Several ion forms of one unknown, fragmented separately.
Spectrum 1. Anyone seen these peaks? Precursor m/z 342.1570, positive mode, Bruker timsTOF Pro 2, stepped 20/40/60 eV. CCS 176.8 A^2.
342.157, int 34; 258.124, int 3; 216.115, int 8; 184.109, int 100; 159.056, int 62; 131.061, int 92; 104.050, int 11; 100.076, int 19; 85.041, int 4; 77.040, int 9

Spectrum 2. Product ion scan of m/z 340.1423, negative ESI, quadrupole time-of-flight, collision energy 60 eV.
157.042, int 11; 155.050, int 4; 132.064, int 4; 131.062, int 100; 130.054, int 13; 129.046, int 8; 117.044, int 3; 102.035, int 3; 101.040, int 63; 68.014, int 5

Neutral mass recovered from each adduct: 341.1497 from 342.1570 as [M+H]+; 341.1496 from 340.1423 as [M-H]-.
1. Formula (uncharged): C17H19N5O3
2. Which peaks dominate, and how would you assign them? from the [M-H]- precursor, 157.042 C9H5N2O-; 131.062 C8H7N2-; 130.054 C8H6N2-; 129.046 C8H5N2-; 68.014 C3H2NO-
3. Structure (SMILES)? Cc1nnc(C2CN(C(=O)Cc3n[nH]c4ccccc34)CC(C)O2)o1
